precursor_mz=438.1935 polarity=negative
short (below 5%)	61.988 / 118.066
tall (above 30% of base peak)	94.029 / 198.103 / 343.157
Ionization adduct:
[M-H]-
Assigned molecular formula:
C26H25N5O2
Peak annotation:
343.157 C21H19N4O-, 198.103 C12H12N3-, 118.066 C8H8N-, 94.029 C5H4NO-
Product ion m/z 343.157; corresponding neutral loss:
C5H5NO
Output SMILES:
O=C(Nc1cc(C2CC2)nn1-c1ccccc1)NC(Cn1ccccc1=O)c1ccccc1
Instrument:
Orbitrap ID-X
Energy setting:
merged NCE 15/20/60
